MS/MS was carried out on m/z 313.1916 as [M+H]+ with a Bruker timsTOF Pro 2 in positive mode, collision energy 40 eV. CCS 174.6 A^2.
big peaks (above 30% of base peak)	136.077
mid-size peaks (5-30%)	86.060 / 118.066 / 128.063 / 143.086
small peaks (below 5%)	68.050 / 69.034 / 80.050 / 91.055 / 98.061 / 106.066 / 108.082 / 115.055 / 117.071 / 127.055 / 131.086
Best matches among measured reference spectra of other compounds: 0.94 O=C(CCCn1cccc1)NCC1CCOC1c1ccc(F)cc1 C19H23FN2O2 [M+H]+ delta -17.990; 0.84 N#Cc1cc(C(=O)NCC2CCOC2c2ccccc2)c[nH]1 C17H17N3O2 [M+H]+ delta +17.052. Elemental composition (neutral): C19H24N2O2. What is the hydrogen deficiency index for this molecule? 9. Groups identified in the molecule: amide; benzene ring. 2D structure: O=C(CCCn1cccc1)NCC1CCOC1c1ccccc1.
